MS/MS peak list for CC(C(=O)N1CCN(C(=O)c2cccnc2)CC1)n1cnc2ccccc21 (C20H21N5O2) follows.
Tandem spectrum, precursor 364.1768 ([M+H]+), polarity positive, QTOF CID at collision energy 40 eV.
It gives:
Large, above 30% of base peak at m/z 106.030 / 175.088 / 190.098 / 192.114 / 218.130.
Medium, 5-30% at m/z 78.035 / 84.069 / 119.061 / 145.077 / 149.072 / 246.125 / 364.178.
CCS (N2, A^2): 181.4
